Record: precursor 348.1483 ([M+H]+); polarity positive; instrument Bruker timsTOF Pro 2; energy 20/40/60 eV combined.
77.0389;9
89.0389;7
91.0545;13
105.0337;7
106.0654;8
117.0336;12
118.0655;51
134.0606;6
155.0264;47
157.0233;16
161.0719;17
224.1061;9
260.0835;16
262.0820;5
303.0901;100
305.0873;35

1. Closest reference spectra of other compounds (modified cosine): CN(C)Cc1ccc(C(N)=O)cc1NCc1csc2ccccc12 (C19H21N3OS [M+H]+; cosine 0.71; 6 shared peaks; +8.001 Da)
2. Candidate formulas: C9H24ClFN7O2P (+2.5 ppm), C18H22ClN3O2 (+2.8 ppm), C16H18F5N3 (-3.1 ppm), C19H17N5O2 (+8.1 ppm), C19H25NOS2 (+9.4 ppm); 65 CHNOPSFCl formulas within 10 ppm
3. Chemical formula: C18H22ClN3O2
4. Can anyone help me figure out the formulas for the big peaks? 303.0901 C16H16ClN2O2+, 155.0264 C8H8ClO+, 118.0655 C8H8N+
5. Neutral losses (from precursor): C2H7N (dimethylamine or ethylamine) to 303.0901
6. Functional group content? amide; methoxy; tertiary amine; aniline nitrogen; benzene ring; aryl chloride
7. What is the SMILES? COc1ccc(CNc2cc(C(N)=O)ccc2CN(C)C)cc1Cl
